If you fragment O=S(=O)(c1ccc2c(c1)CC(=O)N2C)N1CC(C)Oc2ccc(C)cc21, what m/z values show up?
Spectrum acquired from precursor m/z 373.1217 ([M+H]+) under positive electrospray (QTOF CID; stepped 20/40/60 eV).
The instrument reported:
(91.0553 2), (107.0519 3), (118.0657 7), (120.0811 2), (122.0609 6), (134.0608 65), (146.0602 4), (147.0689 37), (162.0917 18), (163.0999 100), (373.1221 26)
CCS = 191.2
